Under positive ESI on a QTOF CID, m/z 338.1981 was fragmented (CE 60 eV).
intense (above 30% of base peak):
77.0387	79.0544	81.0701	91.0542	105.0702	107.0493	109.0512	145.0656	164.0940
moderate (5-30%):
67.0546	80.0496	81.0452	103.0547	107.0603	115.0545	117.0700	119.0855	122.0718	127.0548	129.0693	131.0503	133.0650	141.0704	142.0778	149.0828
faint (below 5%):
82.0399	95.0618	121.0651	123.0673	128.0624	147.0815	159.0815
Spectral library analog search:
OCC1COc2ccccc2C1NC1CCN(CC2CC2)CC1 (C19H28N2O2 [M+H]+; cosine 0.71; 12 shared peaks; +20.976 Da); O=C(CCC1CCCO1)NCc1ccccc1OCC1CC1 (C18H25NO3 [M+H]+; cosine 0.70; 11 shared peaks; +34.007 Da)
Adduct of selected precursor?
[M+H]+
Neutral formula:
C19H23N5O
Notable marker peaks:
77.0387 = phenyl
Write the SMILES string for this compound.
Cc1cc(N(C)C2CC(Oc3ccccc3)C2(C)C)n2ncnc2n1
Identify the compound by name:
N-(2,2-dimethyl-3-phenoxycyclobutyl)-N,5-dimethyl-[1,2,4]triazolo[1,5-a]pyrimidin-7-amine
